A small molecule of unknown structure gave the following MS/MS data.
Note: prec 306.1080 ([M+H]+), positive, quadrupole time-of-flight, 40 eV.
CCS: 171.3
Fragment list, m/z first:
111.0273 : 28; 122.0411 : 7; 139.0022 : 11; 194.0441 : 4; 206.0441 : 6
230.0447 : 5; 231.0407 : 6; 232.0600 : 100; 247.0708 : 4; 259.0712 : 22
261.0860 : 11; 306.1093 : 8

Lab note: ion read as [M+H]+, so M = 306.1080 - 1.0073 = 305.1007 Da.
formula_candidates=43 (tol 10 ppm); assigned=C15H16FN3OS; error=+3.0 ppm; rdbe=9
Working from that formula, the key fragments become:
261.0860 C14H14FN2S+, loss of formamide (or NH3 + CO) (CH3NO)
259.0712 C14H12FN2S+, loss of CH5NO
247.0708 C13H12FN2S+, loss of C2H5NO
232.0600 C13H11FNS+, loss of C2H6N2O
231.0407 C12H8FN2S+, loss of C3H9NO
230.0447 C13H9FNS+, loss of C2H8N2O
206.0441 C11H9FNS+, loss of C4H8N2O
194.0441 C10H9FNS+, loss of C5H8N2O
Fragmentation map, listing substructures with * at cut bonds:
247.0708 *NC1CCCc2nc(-c3ccc(F)cc3)sc21
232.0600 *C1CCCc2nc(-c3ccc(F)cc3)sc21
230.0447 *C1CCCc2nc(-c3ccc(F)cc3)sc21
206.0441 *CCc1nc(-c2ccc(F)cc2)sc1*
The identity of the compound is NCC(=O)NC1CCCc2nc(-c3ccc(F)cc3)sc21, formula C15H16FN3OS.
